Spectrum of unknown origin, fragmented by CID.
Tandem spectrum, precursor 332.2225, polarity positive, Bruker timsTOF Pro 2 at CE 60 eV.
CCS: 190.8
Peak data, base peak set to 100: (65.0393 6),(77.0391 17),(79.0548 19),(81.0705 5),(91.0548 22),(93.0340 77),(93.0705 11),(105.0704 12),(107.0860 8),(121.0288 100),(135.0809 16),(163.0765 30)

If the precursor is [M+H]+, then M = 332.2225 - 1.0073 = 331.2152 Da.
Exam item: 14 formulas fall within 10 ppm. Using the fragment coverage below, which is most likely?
C13H29N7OS -0.6 ppm, 100%
C20H29NO3 +1.4 ppm, 100%
C14H30N5O2P +4.6 ppm, 60%
C13H26FN7O2 +6.1 ppm, 60%
C16H25N7O +9.6 ppm, 91%
Fragment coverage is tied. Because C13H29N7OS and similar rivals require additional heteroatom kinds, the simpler C20H29NO3 is chosen (+1.4 ppm; RDBE 7).
Major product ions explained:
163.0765 C10H11O2+, loss of C10H19NO
121.0288 C7H5O2+, loss of C13H25NO
93.0340 C6H5O+, loss of C14H25NO2
91.0548 C7H7+, loss of C13H23NO3
79.0548 C6H7+, loss of C14H23NO3
Bond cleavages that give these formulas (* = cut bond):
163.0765 *C(=O)c1cccc(OCCC)c1
121.0288 *Oc1cccc(C(*)=O)c1
93.0340 *Oc1cccc(*)c1
79.0548 *c1cccc(*)c1
Annotated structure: 3-(3-propoxybenzoyl)-3-azaspiro[5.5]undecan-9-ol (C20H29NO3), CCCOc1cccc(C(=O)N2CCC3(CCC(O)CC3)CC2)c1
